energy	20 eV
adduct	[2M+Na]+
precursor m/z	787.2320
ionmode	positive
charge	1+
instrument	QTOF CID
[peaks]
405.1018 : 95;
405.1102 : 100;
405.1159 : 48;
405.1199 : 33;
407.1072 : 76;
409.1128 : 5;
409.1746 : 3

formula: C20H19ClN4O2
